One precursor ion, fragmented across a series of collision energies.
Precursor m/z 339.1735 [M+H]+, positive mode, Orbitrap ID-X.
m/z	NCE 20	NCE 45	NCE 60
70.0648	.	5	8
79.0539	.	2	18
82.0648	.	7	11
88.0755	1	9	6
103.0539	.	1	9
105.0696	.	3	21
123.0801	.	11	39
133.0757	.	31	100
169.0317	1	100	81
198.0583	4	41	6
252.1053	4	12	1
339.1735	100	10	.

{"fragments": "252.1053 C13H18NO2S+, 198.0583 C9H12NO2S+, 169.0317 C8H9O2S+, 123.0801 C8H11O+, 105.0696 C8H9+, 82.0648 C5H8N+, 79.0539 C6H7+", "formula": "C17H26N2O3S", "smiles": "CCc1ccc(S(=O)(=O)N2CCC(N3CCC(O)C3)CC2)cc1"}
